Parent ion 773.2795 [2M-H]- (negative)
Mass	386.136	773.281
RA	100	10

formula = C19H21N3O6
instrument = Bruker timsTOF Pro 2
collision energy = 20 eV
ccs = 284.5
